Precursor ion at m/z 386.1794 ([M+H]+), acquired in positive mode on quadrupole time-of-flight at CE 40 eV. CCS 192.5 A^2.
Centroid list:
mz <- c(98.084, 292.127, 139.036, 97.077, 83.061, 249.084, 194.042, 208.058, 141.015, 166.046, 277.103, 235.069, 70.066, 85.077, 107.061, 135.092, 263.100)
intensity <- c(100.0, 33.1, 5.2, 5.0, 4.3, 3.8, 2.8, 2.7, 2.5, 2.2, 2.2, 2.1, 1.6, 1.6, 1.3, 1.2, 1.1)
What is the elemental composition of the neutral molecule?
C20H21F2N5O
Identify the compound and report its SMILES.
Fc1ccc(-c2nc(CN3CCN(CCc4cnccn4)CC3)co2)cc1F
